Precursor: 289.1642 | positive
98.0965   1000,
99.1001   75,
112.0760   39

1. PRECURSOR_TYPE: [M+Na]+
2. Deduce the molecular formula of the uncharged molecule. C13H22N4O2
3. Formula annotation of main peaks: 112.0760 C6H10NO+; 98.0965 C6H12N+
4. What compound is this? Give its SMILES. CCCc1nc(CN(C)C2(C(N)=O)CCCC2)no1
5. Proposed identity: 1-{methyl[(5-propyl-1,2,4-oxadiazol-3-yl)methyl]amino}cyclopentane-1-carboxamide
6. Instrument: Bruker timsTOF Pro 2
7. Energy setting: 40 eV
8. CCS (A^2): 169.2
